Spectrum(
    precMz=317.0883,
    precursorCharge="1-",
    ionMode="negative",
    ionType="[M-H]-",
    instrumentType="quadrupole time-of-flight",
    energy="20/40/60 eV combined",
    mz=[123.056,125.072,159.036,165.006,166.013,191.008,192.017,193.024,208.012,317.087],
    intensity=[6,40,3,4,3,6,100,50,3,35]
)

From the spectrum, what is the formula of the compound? C15H15FN4OS. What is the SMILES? OC(CNc1nn2cc(-c3ccc(F)cc3)nc2s1)C1CC1.
